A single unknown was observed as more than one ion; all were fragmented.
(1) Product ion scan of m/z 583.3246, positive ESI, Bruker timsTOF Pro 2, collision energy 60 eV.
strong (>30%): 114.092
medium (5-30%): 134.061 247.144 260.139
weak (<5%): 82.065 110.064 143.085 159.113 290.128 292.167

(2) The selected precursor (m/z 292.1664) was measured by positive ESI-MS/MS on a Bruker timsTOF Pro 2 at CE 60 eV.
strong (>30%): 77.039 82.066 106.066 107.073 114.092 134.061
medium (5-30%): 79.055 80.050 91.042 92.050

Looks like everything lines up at 291.1587 from 583.3246 as [2M+H]+; 291.1591 from 292.1664 as [M+H]+ neutral.
1. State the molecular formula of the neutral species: C15H21N3O3
2. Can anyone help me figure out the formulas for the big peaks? from the [M+H]+ precursor, 134.061 C8H8NO+, 114.092 C6H12NO+, 107.073 C7H9N+, 106.066 C7H8N+, 82.066 C5H8N+
3. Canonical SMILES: COCC1(C(N)=O)CCCN1C(=O)Cc1ccc(C)nc1
